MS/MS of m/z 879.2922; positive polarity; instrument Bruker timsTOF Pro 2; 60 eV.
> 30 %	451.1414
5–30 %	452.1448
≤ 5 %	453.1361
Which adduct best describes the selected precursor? [2M+Na]+. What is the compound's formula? C21H24N4O4S. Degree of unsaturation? 12.
